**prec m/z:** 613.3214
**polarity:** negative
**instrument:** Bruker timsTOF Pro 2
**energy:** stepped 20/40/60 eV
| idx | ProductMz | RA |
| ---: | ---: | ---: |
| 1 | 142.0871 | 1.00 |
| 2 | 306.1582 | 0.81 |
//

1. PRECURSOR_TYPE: [2M-H]-
2. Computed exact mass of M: 307.1644
3. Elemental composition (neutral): C14H21N5O3
4. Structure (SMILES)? CC1CC(C(=O)O)CN(C(=O)Nc2cnc(N(C)C)nc2)C1
